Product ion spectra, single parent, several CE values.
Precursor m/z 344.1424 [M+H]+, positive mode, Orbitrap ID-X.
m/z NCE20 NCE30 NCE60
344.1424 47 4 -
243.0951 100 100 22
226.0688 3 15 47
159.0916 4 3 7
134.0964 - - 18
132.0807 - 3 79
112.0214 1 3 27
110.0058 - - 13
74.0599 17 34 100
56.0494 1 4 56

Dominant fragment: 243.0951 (C14H15N2S+) at low energy, 74.0599 (C3H8NO+) at high energy.
Which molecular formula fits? C18H21N3O2S
Suggested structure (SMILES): Cc1ccc(C2=NN(C(=O)CNCCO)C(c3cccs3)C2)cc1
